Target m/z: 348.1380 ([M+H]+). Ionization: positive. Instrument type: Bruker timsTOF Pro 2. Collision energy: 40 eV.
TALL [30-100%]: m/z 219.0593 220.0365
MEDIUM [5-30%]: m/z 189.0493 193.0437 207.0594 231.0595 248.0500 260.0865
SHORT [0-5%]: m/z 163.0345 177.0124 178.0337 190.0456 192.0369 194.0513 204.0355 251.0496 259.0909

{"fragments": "260.0865 C13H14N3OS+, 248.0500 C11H10N3O2S+, 207.0594 C10H11N2OS+", "formula": "C17H21N3O3S", "groups": "amide, methoxy, thiophene, pyrimidine", "smiles": "COCc1nc(OC)c2c(C)c(C(=O)N3CCC34CCC4)sc2n1"}
